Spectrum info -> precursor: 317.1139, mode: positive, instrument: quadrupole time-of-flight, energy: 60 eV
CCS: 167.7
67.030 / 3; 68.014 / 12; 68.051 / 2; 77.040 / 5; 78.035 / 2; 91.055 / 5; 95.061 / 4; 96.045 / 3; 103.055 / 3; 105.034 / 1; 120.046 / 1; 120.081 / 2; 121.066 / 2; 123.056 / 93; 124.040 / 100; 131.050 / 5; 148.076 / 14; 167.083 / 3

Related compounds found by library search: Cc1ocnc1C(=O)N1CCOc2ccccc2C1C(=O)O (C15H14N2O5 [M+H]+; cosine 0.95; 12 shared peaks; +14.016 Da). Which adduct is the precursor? [M+H]+. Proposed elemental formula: C16H16N2O5. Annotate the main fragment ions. 148.076 C9H10NO+; 124.040 C6H6NO2+; 123.056 C6H7N2O+; 77.040 C6H5+; 68.014 C3H2NO+. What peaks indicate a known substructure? 91.055 = benzyl/tropylium; 77.040 = phenyl. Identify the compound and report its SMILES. CCc1ocnc1C(=O)N1CCOc2ccccc2C1C(=O)O.
